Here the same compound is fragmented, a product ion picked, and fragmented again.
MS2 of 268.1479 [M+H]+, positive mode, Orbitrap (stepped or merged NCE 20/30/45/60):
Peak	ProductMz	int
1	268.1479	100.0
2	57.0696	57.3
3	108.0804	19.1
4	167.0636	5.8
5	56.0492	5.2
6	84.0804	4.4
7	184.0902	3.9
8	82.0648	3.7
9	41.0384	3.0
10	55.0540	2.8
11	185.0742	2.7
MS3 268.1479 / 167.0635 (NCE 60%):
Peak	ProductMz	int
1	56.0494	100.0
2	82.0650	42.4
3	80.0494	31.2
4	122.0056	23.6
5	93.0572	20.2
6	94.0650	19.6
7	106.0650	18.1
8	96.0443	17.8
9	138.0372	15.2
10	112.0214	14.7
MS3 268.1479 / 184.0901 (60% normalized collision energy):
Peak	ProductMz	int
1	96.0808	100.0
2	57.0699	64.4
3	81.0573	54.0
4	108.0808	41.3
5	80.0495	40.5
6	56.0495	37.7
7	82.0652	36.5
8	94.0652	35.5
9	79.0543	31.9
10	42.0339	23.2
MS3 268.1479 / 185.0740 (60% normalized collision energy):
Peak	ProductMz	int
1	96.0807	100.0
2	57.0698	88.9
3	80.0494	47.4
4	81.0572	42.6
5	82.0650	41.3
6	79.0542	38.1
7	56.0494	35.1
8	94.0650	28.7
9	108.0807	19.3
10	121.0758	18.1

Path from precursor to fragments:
C13H22N3OS+, minus C5H11NO gives C8H11N2S+
C13H22N3OS+, minus C5H8O gives C8H14N3S+
C13H22N3OS+, minus C5H9N gives C8H13N2OS+
Q: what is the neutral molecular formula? C13H21N3OS
Give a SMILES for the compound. CC(C)(C)C(=O)Nc1ncc(C2CCNCC2)s1
